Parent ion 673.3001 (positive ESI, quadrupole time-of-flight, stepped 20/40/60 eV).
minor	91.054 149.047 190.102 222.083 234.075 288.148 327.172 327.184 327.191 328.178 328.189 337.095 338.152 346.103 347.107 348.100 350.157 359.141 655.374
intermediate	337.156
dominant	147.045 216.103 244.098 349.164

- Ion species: [2M+H]+
- Mass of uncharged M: 336.1474
- Proposed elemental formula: C20H20N2O3
- Assigned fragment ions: 337.156 C20H21N2O3+, 244.098 C14H14NO3+, 216.103 C13H14NO2+, 147.045 C9H7O2+
- Structure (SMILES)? O=C(Nc1ccccc1)C1CCCN1C(=O)c1ccc2c(c1)CCO2
- Identified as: 1-(2,3-dihydro-1-benzofuran-5-carbonyl)-N-phenylpyrrolidine-2-carboxamide
